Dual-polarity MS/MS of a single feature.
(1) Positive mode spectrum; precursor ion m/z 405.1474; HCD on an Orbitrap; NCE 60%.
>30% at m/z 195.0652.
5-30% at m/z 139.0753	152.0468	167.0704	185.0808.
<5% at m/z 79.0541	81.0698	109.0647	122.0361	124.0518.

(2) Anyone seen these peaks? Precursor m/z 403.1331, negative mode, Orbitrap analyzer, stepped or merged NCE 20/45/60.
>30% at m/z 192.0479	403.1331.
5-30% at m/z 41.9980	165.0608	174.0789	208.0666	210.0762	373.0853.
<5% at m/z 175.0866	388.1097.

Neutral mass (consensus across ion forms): 404.1401 from 405.1474 as [M+H]+, 404.1404 from 403.1331 as [M-H]-
What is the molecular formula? C20H24N2O5S. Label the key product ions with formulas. from the [M+H]+ precursor, 195.0652 C10H11O4+, 167.0704 C9H11O3+, 152.0468 C8H8O3+, 139.0753 C8H11O2+, 124.0518 C7H8O2+. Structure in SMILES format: O=C(Nc1sc2c(c1C(N)=O)CCCCC2)c1cc(OC)c(OC)c(OC)c1. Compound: 2-[(3,4,5-trimethoxybenzoyl)amino]-5,6,7,8-tetrahydro-4H-cyclohepta[b]thiophene-3-carboxamide.
